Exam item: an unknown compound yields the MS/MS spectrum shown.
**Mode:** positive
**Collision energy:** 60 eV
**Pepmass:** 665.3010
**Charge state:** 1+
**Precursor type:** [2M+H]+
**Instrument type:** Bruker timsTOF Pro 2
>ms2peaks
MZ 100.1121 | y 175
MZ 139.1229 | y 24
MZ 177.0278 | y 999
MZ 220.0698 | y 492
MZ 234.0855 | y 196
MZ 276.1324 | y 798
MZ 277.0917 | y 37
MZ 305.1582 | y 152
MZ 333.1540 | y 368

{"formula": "C14H19F3N4O2", "smiles": "CC(C)CN1CCN(C(=O)c2cc(C(F)(F)F)n(C)n2)CC1=O"}
